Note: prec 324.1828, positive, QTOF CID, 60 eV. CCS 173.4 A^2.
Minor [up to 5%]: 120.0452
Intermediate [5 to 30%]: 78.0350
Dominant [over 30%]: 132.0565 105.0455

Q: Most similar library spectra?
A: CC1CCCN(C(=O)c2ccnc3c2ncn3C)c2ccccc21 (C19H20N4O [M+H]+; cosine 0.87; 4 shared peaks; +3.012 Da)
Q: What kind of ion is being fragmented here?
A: [M+H]+
Q: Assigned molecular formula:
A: C18H21N5O
Q: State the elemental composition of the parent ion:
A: C18H22N5O+
Q: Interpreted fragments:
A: 132.0565 C7H6N3+
Q: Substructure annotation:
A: amide, aniline nitrogen, benzene ring, pyrazole, pyrimidine
Q: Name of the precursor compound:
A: N,N-diethyl-4-[({pyrazolo[1,5-a]pyrimidin-6-yl}methyl)amino]benzamide
Q: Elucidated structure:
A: N(Cc1cnc2ccnn2c1)c1ccc(C(=O)N(CC)CC)cc1
